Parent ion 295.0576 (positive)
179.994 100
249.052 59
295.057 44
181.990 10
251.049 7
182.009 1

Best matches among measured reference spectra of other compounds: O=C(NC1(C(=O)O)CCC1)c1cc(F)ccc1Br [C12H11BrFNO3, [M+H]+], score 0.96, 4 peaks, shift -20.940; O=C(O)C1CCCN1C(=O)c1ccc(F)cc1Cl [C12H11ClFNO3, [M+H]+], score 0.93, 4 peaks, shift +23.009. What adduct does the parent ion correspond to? [M+H]+. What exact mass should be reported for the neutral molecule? 294.0497. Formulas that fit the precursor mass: C13H14N2O2S2 (+2.2 ppm), C12H10F4O4 (-4.1 ppm), C17H10O5 (-8.5 ppm); 67 CHNOPSFCl formulas within 10 ppm. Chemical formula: C13H14N2O2S2. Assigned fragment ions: 249.052 C12H13N2S2+, 179.994 C8H6NS2+. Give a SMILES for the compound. O=C(O)C1CCCN1Cc1csc(-c2cccs2)n1. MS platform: Bruker timsTOF Pro 2. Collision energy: 20 eV. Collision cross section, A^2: 162.9.
